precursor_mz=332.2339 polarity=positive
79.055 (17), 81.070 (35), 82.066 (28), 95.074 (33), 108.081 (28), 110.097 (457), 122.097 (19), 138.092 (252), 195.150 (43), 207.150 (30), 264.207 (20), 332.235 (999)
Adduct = [M+H]+
Neutral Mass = 331.2260
Formula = C19H29N3O2
Smiles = C=CCC(=O)NC1CCC2CN(C(=O)C3CN4CCC3CC4)CC21
Name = N-(2-{1-azabicyclo[2.2.2]octane-3-carbonyl}-octahydrocyclopenta[c]pyrrol-4-yl)but-3-enamide
Instrument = Bruker timsTOF Pro 2
Collision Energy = stepped 20/40/60 eV
Ccs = 183.3
